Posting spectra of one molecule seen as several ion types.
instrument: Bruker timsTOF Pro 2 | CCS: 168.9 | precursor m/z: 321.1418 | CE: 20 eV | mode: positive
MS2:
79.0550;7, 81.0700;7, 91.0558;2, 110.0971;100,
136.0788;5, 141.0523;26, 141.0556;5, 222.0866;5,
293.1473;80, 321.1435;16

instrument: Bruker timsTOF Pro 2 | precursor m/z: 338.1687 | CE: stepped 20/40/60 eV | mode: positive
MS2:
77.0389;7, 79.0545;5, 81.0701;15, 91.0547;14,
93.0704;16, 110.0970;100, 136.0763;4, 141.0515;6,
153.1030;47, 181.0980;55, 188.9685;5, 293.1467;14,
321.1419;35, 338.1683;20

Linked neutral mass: 337.1611 from 321.1418 as [M+H-NH3]+, 337.1614 from 338.1687 as [M+H]+
Predicted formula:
C17H21F2N3O2
What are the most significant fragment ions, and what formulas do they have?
from the [M+H-NH3]+ precursor, 293.1473 C16H19F2N2O+, 141.0523 C8H7F2+, 110.0971 C7H12N+, 81.0700 C6H9+
Q: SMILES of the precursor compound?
NC(=O)C12CCCC1CN(C(=O)NC(c1ccccc1)C(F)F)C2
